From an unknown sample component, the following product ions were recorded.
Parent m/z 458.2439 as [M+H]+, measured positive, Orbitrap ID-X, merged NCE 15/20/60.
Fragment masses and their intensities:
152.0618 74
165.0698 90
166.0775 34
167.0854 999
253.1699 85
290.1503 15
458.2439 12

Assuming [M+H]+, what neutral mass results? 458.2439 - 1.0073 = 457.2366 Da.
Candidates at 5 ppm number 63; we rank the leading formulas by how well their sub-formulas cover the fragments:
C28H31N3O3 +0.2 ppm, 100%
C26H33F2N3S +0.7 ppm, 100%
C21H31N9OS -1.3 ppm, 100%
Rather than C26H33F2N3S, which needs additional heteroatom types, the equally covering C28H31N3O3 is selected (+0.2 ppm, RDBE 15).
Breaking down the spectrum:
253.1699 C17H21N2+, loss of C11H11NO3
167.0854 C13H11+, loss of C15H21N3O3
166.0775 C13H10+, loss of C15H22N3O3
165.0698 C13H9+, loss of C15H23N3O3
Bond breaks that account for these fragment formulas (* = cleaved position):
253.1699 *N1CCN(C(c2ccccc2)c2ccccc2)CC1
167.0854 *C(c1ccccc1)c1ccccc1
166.0775 *C(c1ccccc1)c1ccccc1
165.0698 *C(c1ccccc1)c1ccccc1
The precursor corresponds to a C28H31N3O3 species with structure COC(=O)C(Cc1ccccc1)NC(=O)N1CCN(C(c2ccccc2)c2ccccc2)CC1.
